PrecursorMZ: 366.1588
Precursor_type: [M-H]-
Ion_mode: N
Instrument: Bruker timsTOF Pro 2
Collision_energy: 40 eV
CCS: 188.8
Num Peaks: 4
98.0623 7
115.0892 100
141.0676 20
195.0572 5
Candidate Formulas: C18H26ClN3O3 (-0.5 ppm), C18H29Cl2F2N (+4.3 ppm), C10H24F3N5O6 (-4.9 ppm); 56 CHNOPSFCl formulas within 10 ppm
Formula: C18H26ClN3O3
Groups: amide, urea, benzene ring, aryl chloride
Smiles: C1CC(CNC(=O)NC(C)C(=O)NCC)(c2cccc(Cl)c2)CCO1
Name: 2-[({[4-(3-chlorophenyl)oxan-4-yl]methyl}carbamoyl)amino]-N-ethylpropanamide
